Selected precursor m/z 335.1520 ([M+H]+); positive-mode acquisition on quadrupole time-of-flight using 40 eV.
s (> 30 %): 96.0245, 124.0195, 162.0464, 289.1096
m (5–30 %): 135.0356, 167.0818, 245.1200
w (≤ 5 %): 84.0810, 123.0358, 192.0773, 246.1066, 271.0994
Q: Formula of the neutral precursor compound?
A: C16H19FN4O3
Q: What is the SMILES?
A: CCCCc1nc(NC(=O)c2cncc(F)c2)c(C(=O)OCC)[nH]1
